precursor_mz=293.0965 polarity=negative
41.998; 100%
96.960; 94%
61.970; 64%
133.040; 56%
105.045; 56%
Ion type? [M-H]-
Mass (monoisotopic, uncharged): 294.1038
Which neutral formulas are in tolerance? C14H18N2O3S (-0.1 ppm), C12H20FO5P (+1.8 ppm), C17H14F4 (+2.1 ppm), C22H14O (-2.3 ppm), C8H19N6O2PS (+3.4 ppm); 17 CHNOPSFCl formulas within 5 ppm
Top-ranked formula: C14H18N2O3S
Instrument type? Orbitrap ID-X
Energy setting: NCE 60%
